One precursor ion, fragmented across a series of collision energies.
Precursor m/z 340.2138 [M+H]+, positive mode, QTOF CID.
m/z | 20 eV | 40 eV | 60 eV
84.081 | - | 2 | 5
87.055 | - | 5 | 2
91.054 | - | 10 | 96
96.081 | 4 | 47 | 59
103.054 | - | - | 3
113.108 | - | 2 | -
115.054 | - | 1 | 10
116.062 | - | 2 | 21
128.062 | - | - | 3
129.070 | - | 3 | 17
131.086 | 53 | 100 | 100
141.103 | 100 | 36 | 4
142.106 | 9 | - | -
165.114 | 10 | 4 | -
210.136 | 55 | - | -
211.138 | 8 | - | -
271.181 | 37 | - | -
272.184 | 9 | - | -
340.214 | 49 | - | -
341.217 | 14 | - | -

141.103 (C7H13N2O+) is most intense at low collision energy but is overtaken by 131.086 (C10H11+) at high collision energy.
Question: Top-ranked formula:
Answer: C19H25N5O
Question: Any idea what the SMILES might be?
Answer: O=C(CN1CCCC1Cn1cncn1)NC1CCCc2ccccc21
Question: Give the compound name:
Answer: N-(1,2,3,4-tetrahydronaphthalen-1-yl)-2-{2-[(1H-1,2,4-triazol-1-yl)methyl]pyrrolidin-1-yl}acetamide
